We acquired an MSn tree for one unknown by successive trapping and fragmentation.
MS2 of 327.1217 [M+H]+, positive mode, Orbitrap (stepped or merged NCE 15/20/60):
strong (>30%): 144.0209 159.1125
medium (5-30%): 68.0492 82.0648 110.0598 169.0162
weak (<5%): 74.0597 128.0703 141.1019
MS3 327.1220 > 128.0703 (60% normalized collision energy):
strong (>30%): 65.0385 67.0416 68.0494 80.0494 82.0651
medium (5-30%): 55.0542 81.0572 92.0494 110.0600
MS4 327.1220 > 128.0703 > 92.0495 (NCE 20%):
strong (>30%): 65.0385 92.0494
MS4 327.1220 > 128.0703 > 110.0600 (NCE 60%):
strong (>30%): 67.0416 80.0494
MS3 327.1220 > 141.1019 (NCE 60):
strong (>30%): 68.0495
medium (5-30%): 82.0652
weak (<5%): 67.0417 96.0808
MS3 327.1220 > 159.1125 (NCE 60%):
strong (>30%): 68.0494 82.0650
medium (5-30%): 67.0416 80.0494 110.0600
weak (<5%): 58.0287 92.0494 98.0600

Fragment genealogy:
C14H20ClN4O3+ -(C8H10ClN3O)-> C6H10NO2+ -(H4O2)-> C6H6N+
C14H20ClN4O3+ -(C8H10ClN3O)-> C6H10NO2+ -(H2O)-> C6H8NO+
C14H20ClN4O3+ -(C7H7ClN2O2)-> C7H13N2O+
C14H20ClN4O3+ -(C7H5ClN2O)-> C7H15N2O2+
MolecularFormula:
C14H19ClN4O3
Best-matching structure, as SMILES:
CNC(=O)CC1CN(C(=O)NCc2ncccc2Cl)CC1O
